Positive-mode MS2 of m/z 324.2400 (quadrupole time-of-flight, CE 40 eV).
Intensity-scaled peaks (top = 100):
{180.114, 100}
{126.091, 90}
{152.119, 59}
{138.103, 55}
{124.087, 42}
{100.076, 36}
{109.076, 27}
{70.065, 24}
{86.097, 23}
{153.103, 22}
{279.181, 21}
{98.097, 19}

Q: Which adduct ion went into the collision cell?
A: [M+H]+
Q: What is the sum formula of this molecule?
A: C16H29N5O2
Q: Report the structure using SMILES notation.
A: Cc1nn(C)c(C)c1NC(=O)C(C)N1CCOC(CN(C)C)C1
Q: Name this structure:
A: 2-{2-[(dimethylamino)methyl]morpholin-4-yl}-N-(1,3,5-trimethyl-1H-pyrazol-4-yl)propanamide
